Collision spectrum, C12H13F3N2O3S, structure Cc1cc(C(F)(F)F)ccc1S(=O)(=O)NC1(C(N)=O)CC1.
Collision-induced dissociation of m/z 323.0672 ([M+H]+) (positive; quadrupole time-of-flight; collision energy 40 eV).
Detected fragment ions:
strong (>30%): 173.058
medium (5-30%): 154.060 159.043 [C8H6F3+] 194.078
weak (<5%): 109.046 129.071 133.046 144.082 147.061 153.052 159.008 177.051 187.049 187.073 198.053 199.061 212.069
